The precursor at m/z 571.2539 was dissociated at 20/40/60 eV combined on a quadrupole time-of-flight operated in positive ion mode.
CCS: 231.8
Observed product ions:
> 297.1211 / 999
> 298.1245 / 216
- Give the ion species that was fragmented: [2M+Na]+
- Proposed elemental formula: C15H18N2O3
- Assign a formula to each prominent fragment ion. 297.1211 C15H18N2NaO3+
